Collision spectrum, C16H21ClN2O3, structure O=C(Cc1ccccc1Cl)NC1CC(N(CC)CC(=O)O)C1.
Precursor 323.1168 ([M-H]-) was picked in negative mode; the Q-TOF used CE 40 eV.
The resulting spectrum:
over 30%: 171.114 [C8H15N2O2-], 128.071 [C6H10NO2-], 125.016 [C7H6Cl-], 102.057 [C4H8NO2-]
up to 5%: 154.085 [C8H12NO2-], 150.995 [C8H4ClO-]
